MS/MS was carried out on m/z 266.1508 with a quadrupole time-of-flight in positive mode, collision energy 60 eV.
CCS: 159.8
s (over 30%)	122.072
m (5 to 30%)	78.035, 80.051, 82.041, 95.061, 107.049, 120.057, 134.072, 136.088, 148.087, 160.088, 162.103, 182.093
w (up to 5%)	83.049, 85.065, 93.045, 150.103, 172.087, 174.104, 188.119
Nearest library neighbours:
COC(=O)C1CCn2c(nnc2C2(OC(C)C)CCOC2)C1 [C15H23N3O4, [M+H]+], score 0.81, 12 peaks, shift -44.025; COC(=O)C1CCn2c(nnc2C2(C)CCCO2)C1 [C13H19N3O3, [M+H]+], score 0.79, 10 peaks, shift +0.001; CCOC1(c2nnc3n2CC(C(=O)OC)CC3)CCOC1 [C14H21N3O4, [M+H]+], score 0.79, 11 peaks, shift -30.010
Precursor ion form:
[M+H]+
What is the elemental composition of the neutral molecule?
C13H19N3O3
Identify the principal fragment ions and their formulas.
162.103 C9H12N3+, 160.088 C9H10N3+, 136.088 C7H10N3+, 134.072 C7H8N3+, 122.072 C6H8N3+
Note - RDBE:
6
What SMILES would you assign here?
COC(=O)C1CCn2c(nnc2C2CCCCO2)C1
